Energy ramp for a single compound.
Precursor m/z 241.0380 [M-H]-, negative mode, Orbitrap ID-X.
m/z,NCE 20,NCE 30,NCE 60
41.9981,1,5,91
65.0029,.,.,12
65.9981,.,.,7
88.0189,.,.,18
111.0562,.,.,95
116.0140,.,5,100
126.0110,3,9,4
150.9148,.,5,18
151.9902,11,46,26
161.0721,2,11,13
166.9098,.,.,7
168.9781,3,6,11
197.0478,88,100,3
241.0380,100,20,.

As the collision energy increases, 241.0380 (C10H10ClN2O3-) gives way to 116.0140 (C7H2NO-) as the dominant ion.
{"formula": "C10H11ClN2O3", "smiles": "CN(C)C(=O)Nc1ccc(C(=O)O)c(Cl)c1"}
